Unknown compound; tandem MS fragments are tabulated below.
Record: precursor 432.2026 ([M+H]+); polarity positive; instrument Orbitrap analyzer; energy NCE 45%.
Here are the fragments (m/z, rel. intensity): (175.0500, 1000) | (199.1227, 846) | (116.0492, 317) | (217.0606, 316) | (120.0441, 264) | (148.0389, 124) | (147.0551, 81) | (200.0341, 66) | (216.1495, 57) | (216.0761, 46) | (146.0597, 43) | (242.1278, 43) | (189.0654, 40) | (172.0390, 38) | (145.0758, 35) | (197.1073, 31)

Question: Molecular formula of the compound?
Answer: C24H25N5O3
Question: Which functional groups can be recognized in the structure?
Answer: amide; lactam; tertiary amine; nitrile; benzene ring; piperidine
Question: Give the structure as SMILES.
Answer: N#Cc1ccc(CN2CCC(NC(=O)CC3NC(=O)c4ccccc4NC3=O)CC2)cc1
